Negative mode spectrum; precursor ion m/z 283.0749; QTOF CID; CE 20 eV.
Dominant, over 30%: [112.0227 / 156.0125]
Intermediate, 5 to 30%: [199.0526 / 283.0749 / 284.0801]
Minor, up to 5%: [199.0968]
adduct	[M-H]-
candidate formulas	C10H18FO6P (-1.1 ppm), C11H18ClFO5 (-1.8 ppm), C12H16N2O4S (-3.2 ppm), C15H15F3S (-8.7 ppm); 43 CHNOPSFCl formulas within 10 ppm
formula	C12H16N2O4S
fragments	112.0227 C5H6NS-
smiles	Cc1nc(C(=O)N2CCOC(CC(=O)O)C2)c(C)s1
